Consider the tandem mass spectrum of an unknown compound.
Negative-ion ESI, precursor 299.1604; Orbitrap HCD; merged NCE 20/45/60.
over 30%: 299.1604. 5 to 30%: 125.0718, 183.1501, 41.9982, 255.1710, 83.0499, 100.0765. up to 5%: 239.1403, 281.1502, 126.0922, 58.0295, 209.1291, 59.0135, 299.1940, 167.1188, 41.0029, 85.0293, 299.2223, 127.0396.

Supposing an [M-H]- ion, M works out to 299.1604 + 1.0073 = 300.1677 Da.
Mass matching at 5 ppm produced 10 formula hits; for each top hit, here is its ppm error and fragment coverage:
C8H25N6O4P +0.6 ppm, 48%
C15H25FN2OS +1.7 ppm, 79%
C12H26F2N2O2S -2.1 ppm, 73%
C14H24N2O5 -2.8 ppm, 100%
m/z 255.1710 fits C13H23N2O3- from C14H24N2O5 but has no sub-formula in C15H25FN2OS.
Assigned: C14H24N2O5; ppm error -2.8; rings + double bonds 4.
Top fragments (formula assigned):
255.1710 C13H23N2O3-, loss of carbon dioxide (CO2)
183.1501 C10H19N2O-, loss of C4H4O4
125.0718 C6H9N2O-, loss of C8H14O4
83.0499 C5H7O-, loss of C9H16N2O4
41.9982 CNO-, loss of C13H23NO4; cyanate
Fragment-to-structure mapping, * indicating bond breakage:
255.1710 *CC(C)CC(=O)NC1CCN(C(=O)OCC)CC1
183.1501 *CC(C)CC(=O)NC1CCN(*)CC1
Candidate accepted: C1CN(C(=O)OCC)CCC1NC(=O)CC(C)CC(=O)O, C14H24N2O5.
